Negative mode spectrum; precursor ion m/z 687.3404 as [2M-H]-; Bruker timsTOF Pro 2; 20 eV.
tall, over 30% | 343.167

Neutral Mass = 344.1736
Formula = C19H24N2O4
Fragments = 343.167 C19H23N2O4-
